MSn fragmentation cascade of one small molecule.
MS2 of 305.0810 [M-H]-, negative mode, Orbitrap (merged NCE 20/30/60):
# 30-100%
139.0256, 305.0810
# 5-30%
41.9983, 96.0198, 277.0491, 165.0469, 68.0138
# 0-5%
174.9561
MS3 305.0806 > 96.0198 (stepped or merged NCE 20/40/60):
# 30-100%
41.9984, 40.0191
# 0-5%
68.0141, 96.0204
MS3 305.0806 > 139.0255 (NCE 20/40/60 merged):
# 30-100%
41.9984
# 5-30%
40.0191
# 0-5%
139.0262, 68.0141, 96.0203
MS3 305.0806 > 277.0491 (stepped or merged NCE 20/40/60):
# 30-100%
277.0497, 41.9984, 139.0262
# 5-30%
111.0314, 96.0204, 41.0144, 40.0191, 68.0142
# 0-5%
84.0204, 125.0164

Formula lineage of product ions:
C14H14ClN4O2- -(C11H12ClNO)-> C3H2N3O-
C14H14ClN4O2- -(C10H11Cl)-> C4H3N4O2-
C14H14ClN4O2- -(C2H4)-> C12H10ClN4O2-
Q: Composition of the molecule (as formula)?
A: C14H15ClN4O2
Q: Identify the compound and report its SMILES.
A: O=C(NCc1n[nH]c(=O)[nH]1)C1(c2cccc(Cl)c2)CCC1
